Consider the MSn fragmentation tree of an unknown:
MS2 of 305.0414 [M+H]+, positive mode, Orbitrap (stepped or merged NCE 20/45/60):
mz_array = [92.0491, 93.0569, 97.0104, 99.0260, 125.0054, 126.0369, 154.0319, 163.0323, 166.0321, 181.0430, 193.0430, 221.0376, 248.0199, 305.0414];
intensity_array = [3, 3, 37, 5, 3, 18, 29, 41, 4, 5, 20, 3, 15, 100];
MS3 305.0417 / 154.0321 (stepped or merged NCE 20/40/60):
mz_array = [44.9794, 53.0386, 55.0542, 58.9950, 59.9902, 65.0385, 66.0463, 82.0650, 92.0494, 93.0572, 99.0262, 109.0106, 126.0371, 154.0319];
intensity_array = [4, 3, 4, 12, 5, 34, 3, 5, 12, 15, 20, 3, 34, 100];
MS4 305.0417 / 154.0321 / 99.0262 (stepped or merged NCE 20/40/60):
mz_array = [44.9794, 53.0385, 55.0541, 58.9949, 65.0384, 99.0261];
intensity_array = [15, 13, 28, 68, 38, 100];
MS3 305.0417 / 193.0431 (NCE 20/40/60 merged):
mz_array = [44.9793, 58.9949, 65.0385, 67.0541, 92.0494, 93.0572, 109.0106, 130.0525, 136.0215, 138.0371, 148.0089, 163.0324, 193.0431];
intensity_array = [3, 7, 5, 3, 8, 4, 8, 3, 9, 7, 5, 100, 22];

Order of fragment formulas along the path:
C14H13N2O2S2+, minus C5H4OS gives C9H9N2OS+
1. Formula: C14H12N2O2S2
2. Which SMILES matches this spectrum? Cc1sc2ncn(CC(=O)c3cccs3)c(=O)c2c1C
